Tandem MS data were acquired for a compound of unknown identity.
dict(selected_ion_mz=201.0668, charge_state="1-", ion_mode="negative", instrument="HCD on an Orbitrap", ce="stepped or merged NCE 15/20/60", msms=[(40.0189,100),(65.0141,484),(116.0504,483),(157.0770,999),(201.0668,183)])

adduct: [M-H]-
fragments: 157.0770 C10H9N2-; 65.0141 C3HN2-
neutral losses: CO2 (carbon dioxide) to 157.0770
formula: C11H10N2O2
smiles: O=C(O)c1cc(Cc2ccccc2)[nH]n1
name: 5-benzyl-1H-pyrazole-3-carboxylic Acid
